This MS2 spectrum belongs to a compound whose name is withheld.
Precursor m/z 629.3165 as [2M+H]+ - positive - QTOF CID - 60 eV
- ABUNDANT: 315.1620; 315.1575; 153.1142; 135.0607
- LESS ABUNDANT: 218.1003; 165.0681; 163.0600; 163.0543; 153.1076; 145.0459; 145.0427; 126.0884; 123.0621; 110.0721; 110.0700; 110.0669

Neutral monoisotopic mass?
314.1543
Formula, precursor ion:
C34H39F2N8O2+
Annotate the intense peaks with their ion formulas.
315.1620 C17H20FN4O+; 163.0600 C7H7N4O+; 135.0607 C9H8F+; 110.0700 C5H8N3+
So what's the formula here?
C17H19FN4O
Give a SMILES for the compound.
CCc1nnc2n1CCN(C(=O)C1CC1c1ccc(F)cc1)C2
